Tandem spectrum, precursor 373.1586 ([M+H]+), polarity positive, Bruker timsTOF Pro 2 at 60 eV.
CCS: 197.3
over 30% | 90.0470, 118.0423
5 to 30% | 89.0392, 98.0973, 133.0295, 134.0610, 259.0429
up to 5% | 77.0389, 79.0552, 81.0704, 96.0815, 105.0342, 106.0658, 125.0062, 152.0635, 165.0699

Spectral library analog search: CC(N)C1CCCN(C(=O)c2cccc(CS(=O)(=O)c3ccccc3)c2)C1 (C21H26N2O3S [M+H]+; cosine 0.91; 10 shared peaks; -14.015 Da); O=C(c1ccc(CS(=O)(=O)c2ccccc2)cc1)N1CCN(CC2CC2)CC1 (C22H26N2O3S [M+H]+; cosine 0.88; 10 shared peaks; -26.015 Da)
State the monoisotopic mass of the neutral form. 372.1508
Which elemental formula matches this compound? C20H24N2O3S
What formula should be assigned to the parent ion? C20H25N2O3S+
Major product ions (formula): 259.0429 C14H11O3S+; 134.0610 C8H8NO+; 118.0423 C8H6O+; 106.0658 C7H8N+; 105.0342 C7H5O+; 98.0973 C6H12N+; 90.0470 C7H6+; 89.0392 C7H5+
SMILES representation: CC1CC(NC(=O)c2cccc(CS(=O)(=O)c3ccccc3)c2)CCN1
Can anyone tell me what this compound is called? 3-[(benzenesulfonyl)methyl]-N-(2-methylpiperidin-4-yl)benzamide
